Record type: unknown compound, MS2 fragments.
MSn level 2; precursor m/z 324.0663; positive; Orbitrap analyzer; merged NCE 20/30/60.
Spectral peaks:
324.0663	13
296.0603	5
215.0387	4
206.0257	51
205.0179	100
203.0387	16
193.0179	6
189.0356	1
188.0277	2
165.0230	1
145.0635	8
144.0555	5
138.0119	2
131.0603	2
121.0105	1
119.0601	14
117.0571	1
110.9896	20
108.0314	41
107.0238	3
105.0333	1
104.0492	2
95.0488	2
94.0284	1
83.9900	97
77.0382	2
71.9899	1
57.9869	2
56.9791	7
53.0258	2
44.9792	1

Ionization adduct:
[M+H]+
So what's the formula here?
C14H9N7OS
Annotation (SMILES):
c1coc(-c2nn3c(Cn4nnc5ccccc54)nnc3s2)c1
